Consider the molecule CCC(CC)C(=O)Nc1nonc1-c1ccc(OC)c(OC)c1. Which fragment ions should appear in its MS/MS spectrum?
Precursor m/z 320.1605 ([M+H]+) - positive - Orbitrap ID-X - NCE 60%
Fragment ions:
**over 30%** 41.038 [C3H5+] 43.054 [C3H7+] 71.085 [C5H11+] 148.039 163.063 165.055
**5 to 30%** 92.049 160.088
